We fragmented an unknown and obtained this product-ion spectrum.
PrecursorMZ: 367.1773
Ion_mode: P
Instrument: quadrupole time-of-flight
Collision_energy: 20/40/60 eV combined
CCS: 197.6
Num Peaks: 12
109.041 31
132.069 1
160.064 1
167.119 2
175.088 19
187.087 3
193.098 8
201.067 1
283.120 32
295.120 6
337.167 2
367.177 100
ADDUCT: [M+H]+
NEUTRAL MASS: 366.1692
PRECURSOR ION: C20H23N4O3+
FRAGMENTS: 283.120 C15H15N4O2+, 175.088 C10H11N2O+, 109.041 C5H5N2O+
FORMULA: C20H22N4O3
RDBE: 12
GROUPS: amide, benzene ring, pyrazole
NAME: 5-methyl-N-[4-methyl-3-(1,3-oxazol-2-yl)phenyl]-1-(oxan-4-yl)-1H-pyrazole-4-carboxamide
SMILES: Cc1ccc(NC(=O)c2cnn(C3CCOCC3)c2C)cc1-c1ncco1
